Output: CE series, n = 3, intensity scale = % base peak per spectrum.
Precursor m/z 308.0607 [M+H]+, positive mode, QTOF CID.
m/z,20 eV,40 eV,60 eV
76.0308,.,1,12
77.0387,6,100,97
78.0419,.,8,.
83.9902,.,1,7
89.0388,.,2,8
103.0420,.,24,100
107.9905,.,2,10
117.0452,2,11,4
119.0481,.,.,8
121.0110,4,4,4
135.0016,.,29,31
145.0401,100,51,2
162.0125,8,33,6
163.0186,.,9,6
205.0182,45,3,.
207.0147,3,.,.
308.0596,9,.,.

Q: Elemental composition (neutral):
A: C15H9N5OS
Q: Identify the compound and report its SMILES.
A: c1ccc(-c2nnc(Sc3ccc4nccnc4n3)o2)cc1
